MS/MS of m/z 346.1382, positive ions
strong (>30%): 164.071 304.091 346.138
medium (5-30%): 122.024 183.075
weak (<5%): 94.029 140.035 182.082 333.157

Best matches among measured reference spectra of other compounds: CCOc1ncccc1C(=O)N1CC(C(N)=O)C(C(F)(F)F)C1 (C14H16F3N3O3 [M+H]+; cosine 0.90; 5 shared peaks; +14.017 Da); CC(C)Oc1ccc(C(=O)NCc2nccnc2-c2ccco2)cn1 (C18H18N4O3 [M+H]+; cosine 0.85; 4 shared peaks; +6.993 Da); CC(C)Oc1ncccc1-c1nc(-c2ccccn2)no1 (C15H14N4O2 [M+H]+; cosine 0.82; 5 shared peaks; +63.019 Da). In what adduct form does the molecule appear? [M+H]+. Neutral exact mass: 345.1300. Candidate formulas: C11H28N3O3PS2 (-0.1 ppm), C15H18F3N3O3 (+2.6 ppm), C13H20F5N3S (+3.2 ppm), C12H27NO6S2 (+8.5 ppm); 67 CHNOPSFCl formulas within 10 ppm. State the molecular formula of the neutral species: C15H18F3N3O3. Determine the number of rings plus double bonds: 7. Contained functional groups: amide, pyridine, pyrrolidine, trifluoromethyl. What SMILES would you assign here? CC(C)Oc1ccc(C(=O)N2CC(C(N)=O)C(C(F)(F)F)C2)nc1. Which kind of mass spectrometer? Bruker timsTOF Pro 2. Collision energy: 20 eV. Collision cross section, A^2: 175.7.
